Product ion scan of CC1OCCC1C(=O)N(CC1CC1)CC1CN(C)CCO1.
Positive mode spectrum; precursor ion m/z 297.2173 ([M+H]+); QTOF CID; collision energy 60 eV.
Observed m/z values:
dominant, >30%: 114.092	69.034	112.076	88.076	72.082	70.065
intermediate, 5-30%: 100.076	85.052
